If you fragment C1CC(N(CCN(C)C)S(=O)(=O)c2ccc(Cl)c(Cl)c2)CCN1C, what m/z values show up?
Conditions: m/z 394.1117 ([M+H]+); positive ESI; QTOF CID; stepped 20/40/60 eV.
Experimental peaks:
70.066 13 C4H8N+
72.081 4 C4H10N+
82.065 3 C5H8N+
96.082 6 C6H10N+
98.097 100 C6H12N+
349.054 25 C14H19Cl2N2O2S+
394.113 45 C16H26Cl2N3O2S+
CCS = 190.0
